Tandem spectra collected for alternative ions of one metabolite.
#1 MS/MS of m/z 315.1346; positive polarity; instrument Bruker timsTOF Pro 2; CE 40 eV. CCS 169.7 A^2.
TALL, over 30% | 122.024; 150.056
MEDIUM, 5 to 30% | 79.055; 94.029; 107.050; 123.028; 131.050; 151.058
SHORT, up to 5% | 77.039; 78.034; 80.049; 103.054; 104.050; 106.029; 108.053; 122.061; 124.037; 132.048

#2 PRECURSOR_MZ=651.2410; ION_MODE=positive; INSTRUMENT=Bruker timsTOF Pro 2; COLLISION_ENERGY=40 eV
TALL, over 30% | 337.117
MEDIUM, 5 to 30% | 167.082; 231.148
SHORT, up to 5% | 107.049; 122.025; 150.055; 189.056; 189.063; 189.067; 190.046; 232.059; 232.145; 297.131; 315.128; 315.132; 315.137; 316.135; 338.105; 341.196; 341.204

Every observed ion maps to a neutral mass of 314.1273 from 315.1346 as [M+H]+; 314.1259 from 651.2410 as [2M+Na]+.
formula	C17H18N2O4
fragments	from the [M+H]+ precursor, 150.056 C8H8NO2+; 122.024 C6H4NO2+; 107.050 C7H7O+; 94.029 C5H4NO+; 79.055 C6H7+
smiles	CCOc1ncccc1C(=O)NC(CC(=O)O)c1ccccc1
